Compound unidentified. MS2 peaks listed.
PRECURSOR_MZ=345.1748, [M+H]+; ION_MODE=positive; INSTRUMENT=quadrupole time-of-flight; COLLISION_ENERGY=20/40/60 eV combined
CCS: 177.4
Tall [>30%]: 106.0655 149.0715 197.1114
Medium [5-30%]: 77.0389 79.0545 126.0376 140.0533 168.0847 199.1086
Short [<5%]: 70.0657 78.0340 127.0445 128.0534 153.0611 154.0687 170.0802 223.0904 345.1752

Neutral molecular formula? C18H24N4OS. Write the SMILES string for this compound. CCc1csc(C2CCCN(C(=O)NCc3ncccc3C)C2)n1.
